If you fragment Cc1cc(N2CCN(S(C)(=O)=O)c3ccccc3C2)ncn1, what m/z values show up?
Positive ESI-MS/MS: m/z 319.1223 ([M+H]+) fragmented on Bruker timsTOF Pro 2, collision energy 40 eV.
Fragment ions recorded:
122.072 999 C6H8N3+
110.072 297 C5H8N3+
131.073 284 C9H9N+
239.129 176 C14H15N4+
212.118 146 C13H14N3+
240.135 90
130.065 87 C9H8N+
225.114 67 C13H13N4+
197.095 59
198.102 59 C12H12N3+
83.060 38
94.053 34 C5H6N2+
Ion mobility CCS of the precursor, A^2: 165.8
